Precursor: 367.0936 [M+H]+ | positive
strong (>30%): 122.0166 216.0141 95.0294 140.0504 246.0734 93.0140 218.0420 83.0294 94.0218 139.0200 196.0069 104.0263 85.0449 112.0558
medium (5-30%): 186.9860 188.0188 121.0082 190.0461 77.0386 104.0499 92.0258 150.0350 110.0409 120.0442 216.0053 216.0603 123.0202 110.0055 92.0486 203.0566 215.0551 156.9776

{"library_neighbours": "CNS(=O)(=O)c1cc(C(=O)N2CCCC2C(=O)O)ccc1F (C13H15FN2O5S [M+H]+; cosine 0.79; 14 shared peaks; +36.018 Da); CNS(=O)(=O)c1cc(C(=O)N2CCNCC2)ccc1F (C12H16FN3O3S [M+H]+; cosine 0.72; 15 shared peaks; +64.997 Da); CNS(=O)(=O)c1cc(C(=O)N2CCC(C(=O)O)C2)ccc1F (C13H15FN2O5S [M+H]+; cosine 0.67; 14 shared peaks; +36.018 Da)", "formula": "C17H16F2N2O3S", "fragments": "246.0734 C14H10F2NO+; 216.0141 C8H7FNO3S+; 122.0166 C7H3FO+; 95.0294 C6H4F+; 93.0140 C6H2F+", "smiles": "CNS(=O)(=O)c1cc(C(=O)N2CCCc3cc(F)ccc32)ccc1F", "name": "2-fluoro-5-(6-fluoro-1,2,3,4-tetrahydroquinoline-1-carbonyl)-N-methylbenzene-1-sulfonamide", "instrument": "Bruker timsTOF Pro 2", "collision_energy": "60 eV", "ccs": "178.0"}
